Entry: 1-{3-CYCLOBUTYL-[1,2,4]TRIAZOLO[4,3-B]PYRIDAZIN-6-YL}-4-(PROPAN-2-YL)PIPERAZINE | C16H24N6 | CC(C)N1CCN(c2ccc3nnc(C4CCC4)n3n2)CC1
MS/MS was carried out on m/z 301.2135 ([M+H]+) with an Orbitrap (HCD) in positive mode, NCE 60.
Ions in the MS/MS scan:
below 5%: 41.0387, 85.0760, 178.1342. 5-30%: 43.0543, 44.0495, 56.0495, 70.0651, 79.0291, 80.0494, 81.0447, 86.0964, 107.0604, 147.0667, 162.0776, 231.1357, 259.1671, 273.1829. above 30% of base peak: 188.0933, 216.1248.
